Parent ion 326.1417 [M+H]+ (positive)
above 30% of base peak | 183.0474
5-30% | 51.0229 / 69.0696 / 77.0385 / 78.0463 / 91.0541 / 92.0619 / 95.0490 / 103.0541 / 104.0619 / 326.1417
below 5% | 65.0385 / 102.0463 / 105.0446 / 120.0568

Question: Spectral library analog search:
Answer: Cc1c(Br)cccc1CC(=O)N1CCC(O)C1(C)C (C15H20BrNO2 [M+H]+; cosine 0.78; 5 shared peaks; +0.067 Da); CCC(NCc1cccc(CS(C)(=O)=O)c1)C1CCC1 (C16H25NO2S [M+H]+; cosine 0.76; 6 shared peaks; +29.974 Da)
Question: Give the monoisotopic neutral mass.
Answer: 325.1348
Question: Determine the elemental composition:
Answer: C16H23NO4S
Question: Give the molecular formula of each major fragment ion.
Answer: 183.0474 C9H11O2S+, 104.0619 C8H8+, 95.0490 C6H7O+
Question: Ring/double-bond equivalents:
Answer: 6
Question: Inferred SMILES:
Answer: Cc1ccc(CNC(=O)C2(C(C)C)COC2)cc1S(C)(=O)=O
Question: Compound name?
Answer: N-[(3-methanesulfonyl-4-methylphenyl)methyl]-3-(propan-2-yl)oxetane-3-carboxamide
Question: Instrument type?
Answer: Orbitrap ID-X, MSn scans merged into one pseudo-MS2
Question: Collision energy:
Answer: NCE 20/30/40/60 merged
